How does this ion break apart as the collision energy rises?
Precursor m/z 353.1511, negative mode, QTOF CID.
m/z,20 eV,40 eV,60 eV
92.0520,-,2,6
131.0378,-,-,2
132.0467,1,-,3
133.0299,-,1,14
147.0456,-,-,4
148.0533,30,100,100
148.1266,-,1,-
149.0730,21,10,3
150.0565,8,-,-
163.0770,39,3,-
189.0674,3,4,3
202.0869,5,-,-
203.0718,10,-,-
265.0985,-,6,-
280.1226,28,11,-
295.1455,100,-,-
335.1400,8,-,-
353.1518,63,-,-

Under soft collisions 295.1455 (C18H19N2O2-) leads; under hard collisions 148.0533 (C9H8O2-) leads.
adduct	[M-H]-
fragments	295.1455 C18H19N2O2-, 280.1226 C17H16N2O2-, 203.0718 C12H11O3-, 163.0770 C10H11O2-, 149.0730 C8H9N2O-, 148.0533 C9H8O2-, 133.0299 C8H5O2-
formula	C20H22N2O4
smiles	C=CCc1cc(OC)ccc1OCC(=O)Nc1cccc(C(=O)NC)c1
